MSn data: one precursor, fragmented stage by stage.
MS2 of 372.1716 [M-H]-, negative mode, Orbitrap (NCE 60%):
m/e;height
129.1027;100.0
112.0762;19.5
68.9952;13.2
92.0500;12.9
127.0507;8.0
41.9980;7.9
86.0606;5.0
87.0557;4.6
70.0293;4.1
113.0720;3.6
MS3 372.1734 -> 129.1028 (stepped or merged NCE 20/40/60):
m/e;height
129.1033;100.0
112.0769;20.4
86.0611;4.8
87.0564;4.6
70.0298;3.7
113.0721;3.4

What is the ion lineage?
C20H23FN3O3- -(C14H10FNO2)-> C6H13N2O-
FORMULA	C20H24FN3O3
SMILES	CCCNC(=O)C(C)NC(=O)NCc1cccc(Oc2ccccc2F)c1
